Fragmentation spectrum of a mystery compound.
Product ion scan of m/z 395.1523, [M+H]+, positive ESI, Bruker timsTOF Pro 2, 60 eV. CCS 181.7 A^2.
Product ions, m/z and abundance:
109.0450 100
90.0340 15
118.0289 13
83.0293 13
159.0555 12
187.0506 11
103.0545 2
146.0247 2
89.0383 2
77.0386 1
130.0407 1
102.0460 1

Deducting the [M+H]+ adduct from the precursor gives 395.1523 - 1.0073 = 394.1450 Da.
Against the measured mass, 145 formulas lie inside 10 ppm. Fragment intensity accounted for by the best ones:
C16H22F4N4OS -0.1 ppm, 100%
C14H19FN10OS +0.6 ppm, 100%
C18H20F2N4O4 -0.6 ppm, 100%
C21H19FN4O3 +2.3 ppm, 100%
Same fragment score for C21H19FN4O3 and C18H20F2N4O4; reported formula C21H19FN4O3 (error +2.3 ppm, RDBE 14).
Fragment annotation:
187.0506 C10H7N2O2+, loss of C11H13FN2O
159.0555 C9H7N2O+, loss of C12H13FN2O2
118.0289 C7H4NO+, loss of C14H16FN3O2
109.0450 C7H6F+, loss of C14H14N4O3; fluorobenzyl
90.0340 C6H4N+, loss of C15H16FN3O3
Matched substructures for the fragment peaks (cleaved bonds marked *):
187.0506 *C(=O)c1cccc(-c2nnc(C)o2)c1
159.0555 *c1cccc(-c2nnc(C)o2)c1
109.0450 *Cc1cccc(F)c1
Annotated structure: 1-[(3-fluorophenyl)methyl]-4-[3-(5-methyl-1,3,4-oxadiazol-2-yl)benzoyl]piperazin-2-one (C21H19FN4O3), Cc1nnc(-c2cccc(C(=O)N3CCN(Cc4cccc(F)c4)C(=O)C3)c2)o1
